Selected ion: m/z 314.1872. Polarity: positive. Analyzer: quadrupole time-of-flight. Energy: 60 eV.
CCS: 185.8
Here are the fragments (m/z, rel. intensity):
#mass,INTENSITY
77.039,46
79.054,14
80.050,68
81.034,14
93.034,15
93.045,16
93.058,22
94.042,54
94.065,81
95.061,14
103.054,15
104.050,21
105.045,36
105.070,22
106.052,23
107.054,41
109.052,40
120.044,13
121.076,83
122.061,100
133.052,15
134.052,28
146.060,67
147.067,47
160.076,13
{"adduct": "[M+H]+", "formula": "C18H23N3O2", "smiles": "CC(C)Oc1ccc(N(C)C(=O)C2CC2c2cnn(C)c2)cc1"}
